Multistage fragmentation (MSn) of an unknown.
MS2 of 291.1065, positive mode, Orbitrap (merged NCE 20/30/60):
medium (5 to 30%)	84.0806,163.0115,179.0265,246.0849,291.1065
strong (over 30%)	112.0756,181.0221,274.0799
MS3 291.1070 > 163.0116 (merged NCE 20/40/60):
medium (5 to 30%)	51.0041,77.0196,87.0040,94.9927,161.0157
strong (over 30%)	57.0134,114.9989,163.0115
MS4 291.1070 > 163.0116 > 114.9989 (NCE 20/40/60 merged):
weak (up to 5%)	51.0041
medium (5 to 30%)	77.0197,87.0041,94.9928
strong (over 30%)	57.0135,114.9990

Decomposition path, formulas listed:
C11H14F3N4O2+ -(C6H12N2O)-> C5H2F3N2O+ -(FHN2)-> C5HF2O+
Adduct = [M+H]+
Formula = C11H13F3N4O2
Smiles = NC(=O)C1CCCN(C(=O)c2cc(C(F)(F)F)[nH]n2)C1
